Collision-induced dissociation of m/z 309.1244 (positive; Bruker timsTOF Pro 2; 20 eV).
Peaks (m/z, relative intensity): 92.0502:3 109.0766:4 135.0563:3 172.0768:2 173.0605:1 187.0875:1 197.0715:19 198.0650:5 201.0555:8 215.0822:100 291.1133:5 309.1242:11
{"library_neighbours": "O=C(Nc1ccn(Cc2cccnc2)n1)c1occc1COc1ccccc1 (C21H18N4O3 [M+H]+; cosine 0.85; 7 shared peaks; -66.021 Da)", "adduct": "[M+H]+", "candidate_formulas": "C18H16N2O3 (+3.3 ppm), C15H20ClF3O (+5.3 ppm), C12H17N6O2P (+6.7 ppm), C13H22F2N2S2 (-6.9 ppm); 44 CHNOPSFCl formulas within 10 ppm", "formula": "C18H16N2O3", "precursor_ion": "C18H17N2O3+", "fragments": "215.0822 C12H11N2O2+, 201.0555 C12H9O3+, 197.0715 C12H9N2O+", "smiles": "O=C(NCc1ccccn1)c1occc1COc1ccccc1", "name": "3-(phenoxymethyl)-N-[(pyridin-2-yl)methyl]furan-2-carboxamide"}
